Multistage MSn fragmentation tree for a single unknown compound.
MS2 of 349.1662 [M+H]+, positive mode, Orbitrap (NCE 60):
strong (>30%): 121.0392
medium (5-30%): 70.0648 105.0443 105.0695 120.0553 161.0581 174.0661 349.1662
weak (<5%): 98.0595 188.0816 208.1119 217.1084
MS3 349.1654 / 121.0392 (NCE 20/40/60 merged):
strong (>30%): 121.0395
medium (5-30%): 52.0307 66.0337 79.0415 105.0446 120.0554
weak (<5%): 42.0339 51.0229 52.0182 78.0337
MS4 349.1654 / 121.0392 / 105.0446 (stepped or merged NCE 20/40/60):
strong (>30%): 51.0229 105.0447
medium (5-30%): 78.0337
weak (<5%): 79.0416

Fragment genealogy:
C20H21N4O2+, minus C14H16N2O gives C6H5N2O+, minus O gives C6H5N2+
Formula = C20H20N4O2
Smiles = Cc1ccccc1CC(=O)N1CCC(c2nc(-c3ccncc3)no2)C1
Name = 2-(2-METHYLPHENYL)-1-{3-[3-(PYRIDIN-4-YL)-1,2,4-OXADIAZOL-5-YL]PYRROLIDIN-1-YL}ETHAN-1-ONE
